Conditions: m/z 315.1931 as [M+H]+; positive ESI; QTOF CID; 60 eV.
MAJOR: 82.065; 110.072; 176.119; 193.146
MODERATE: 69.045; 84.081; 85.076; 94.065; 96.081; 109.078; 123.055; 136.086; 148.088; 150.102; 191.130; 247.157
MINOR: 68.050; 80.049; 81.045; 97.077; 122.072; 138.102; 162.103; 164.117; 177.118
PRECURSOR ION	C16H23N6O+
DIAGNOSTIC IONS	84.081 = tetrahydropyridinium (piperidine type)
FORMULA	C16H22N6O
RDBE	9
SMILES	O=C(CCn1cccn1)N1CCC(c2nnc3n2CCC3)CC1
NAME	3-(1H-pyrazol-1-yl)-1-(4-{5H,6H,7H-pyrrolo[2,1-c][1,2,4]triazol-3-yl}piperidin-1-yl)propan-1-one
